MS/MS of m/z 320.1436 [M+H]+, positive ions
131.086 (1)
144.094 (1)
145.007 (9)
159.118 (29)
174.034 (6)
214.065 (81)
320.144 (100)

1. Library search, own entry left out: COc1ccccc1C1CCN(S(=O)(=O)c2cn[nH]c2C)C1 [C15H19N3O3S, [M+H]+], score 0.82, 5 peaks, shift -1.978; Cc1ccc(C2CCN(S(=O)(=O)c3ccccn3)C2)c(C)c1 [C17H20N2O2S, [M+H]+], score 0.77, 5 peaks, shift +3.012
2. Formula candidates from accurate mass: C16H21N3O2S (+2.7 ppm), C10H23F2N3O4S (-4.4 ppm), C13H25N3O2S2 (-7.8 ppm); 43 CHNOPSFCl formulas within 10 ppm
3. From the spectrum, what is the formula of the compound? C16H21N3O2S
4. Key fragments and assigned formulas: 159.118 C12H15+; 145.007 C4H5N2O2S+
5. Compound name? 5-{[2-(2,3-dimethylphenyl)pyrrolidin-1-yl]sulfonyl}-1-methyl-1H-pyrazole
6. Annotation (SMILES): Cc1cccc(C2CCCN2S(=O)(=O)c2ccnn2C)c1C
7. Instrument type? Bruker timsTOF Pro 2
8. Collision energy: 20 eV
9. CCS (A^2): 169.0
